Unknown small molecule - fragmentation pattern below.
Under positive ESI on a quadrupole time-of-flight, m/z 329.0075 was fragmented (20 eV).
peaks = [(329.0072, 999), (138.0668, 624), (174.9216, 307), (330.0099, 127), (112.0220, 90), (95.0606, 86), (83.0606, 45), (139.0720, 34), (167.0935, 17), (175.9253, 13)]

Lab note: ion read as [M+H]+, so M = 329.0075 - 1.0073 = 328.0002 Da.
The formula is C11H13BrN4OS (+2.7 ppm, RDBE 7).
With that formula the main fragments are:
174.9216 C5H4BrS+, loss of C6H10N4O
138.0668 C6H8N3O+, loss of C5H6BrNS
112.0220 C5H6NS+, loss of C6H8BrN3O
95.0606 C5H7N2+, loss of C6H7BrN2OS
83.0606 C4H7N2+, loss of C7H7BrN2OS
Suggested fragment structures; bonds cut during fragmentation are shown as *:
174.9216 *Cc1ccc(Br)s1
138.0668 *C(=O)NCc1ccnn1C
112.0220 *NCc1ccc(*)s1
95.0606 *Cc1ccnn1C
Verdict: Cn1nccc1CNC(=O)NCc1ccc(Br)s1 (formula C11H13BrN4OS).
